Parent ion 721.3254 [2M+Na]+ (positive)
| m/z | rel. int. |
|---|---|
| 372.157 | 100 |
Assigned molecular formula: C22H23NO3
Main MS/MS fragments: 372.157 C22H23NNaO3+
Instrument: Bruker timsTOF Pro 2
CE: 40 eV
Collision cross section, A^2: 276.4
